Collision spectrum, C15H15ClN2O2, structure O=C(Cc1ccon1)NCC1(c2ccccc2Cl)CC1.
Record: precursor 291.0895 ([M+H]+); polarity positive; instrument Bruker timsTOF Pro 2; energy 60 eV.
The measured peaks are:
#MZ,I(rel) (%)
137.0164,9
130.0779,36
129.0705,100
128.0630,65
127.0549,23
125.0161,97
118.0653,5
117.0580,6
115.0550,83
110.0243,5
102.0466,17
101.0392,21
99.0003,9
89.0394,16
82.0295,7
75.0238,5
Collision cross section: 163.0
